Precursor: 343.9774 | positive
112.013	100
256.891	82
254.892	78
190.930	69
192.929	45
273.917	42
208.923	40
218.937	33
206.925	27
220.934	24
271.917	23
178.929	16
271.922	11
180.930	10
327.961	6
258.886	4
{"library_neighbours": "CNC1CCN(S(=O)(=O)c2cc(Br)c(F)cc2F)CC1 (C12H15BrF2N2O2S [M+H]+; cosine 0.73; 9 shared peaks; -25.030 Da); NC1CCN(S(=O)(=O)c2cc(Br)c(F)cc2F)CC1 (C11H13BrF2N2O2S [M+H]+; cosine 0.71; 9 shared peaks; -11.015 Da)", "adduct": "[M+H]+", "neutral_mass": "342.9689", "formula": "C10H12BrF2NO3S", "smiles": "CCC(CO)NS(=O)(=O)c1ccc(F)c(Br)c1F", "instrument": "Bruker timsTOF Pro 2", "collision_energy": "stepped 20/40/60 eV", "ccs": "158.7"}
